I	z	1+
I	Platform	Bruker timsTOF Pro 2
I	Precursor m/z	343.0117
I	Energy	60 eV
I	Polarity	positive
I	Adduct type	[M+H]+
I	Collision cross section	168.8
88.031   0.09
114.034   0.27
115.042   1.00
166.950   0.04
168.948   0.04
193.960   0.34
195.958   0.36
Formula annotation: C13H15BrN2O2S. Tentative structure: CN(Cc1cc(C#N)ccc1Br)C1CCS(=O)(=O)C1.
